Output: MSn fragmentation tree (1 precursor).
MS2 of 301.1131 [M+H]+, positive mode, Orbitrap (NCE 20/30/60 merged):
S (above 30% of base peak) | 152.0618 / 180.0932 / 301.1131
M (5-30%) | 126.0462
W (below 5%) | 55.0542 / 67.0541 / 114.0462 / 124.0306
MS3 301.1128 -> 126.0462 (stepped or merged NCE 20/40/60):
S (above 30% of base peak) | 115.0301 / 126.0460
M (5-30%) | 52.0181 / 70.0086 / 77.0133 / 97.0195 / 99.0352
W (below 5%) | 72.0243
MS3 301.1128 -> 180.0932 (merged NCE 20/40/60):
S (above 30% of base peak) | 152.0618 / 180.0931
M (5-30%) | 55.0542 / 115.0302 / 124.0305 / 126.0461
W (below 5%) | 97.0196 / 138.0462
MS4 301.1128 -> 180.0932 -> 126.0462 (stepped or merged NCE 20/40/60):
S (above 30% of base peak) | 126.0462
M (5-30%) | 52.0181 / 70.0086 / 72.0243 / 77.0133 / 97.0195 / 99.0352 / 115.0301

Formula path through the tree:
C12H18FN4O2S+ -(C7H13NO2S)-> C5H5FN3+
C12H18FN4O2S+ -(C3H7NO2S)-> C9H11FN3+ -(C4H6)-> C5H5FN3+
FORMULA: C12H17FN4O2S
SMILES: O=S(=O)(NC1CCCN(c2ncc(F)cn2)C1)C1CC1
